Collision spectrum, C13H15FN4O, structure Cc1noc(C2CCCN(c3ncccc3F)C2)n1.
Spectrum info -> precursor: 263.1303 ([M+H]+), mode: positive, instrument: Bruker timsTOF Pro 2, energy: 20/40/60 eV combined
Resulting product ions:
263.1309: 999
207.0930: 43
205.0772: 30
189.0825: 31
179.0984: 194
151.0871: 352
151.0670: 110
139.0671: 183
137.0513: 47
125.0712: 28
125.0514: 97
114.0354: 38
113.0516: 100
112.0518: 47
98.0403: 31
96.0246: 196
94.0655: 56
82.0650: 22
76.0181: 45
67.0542: 59
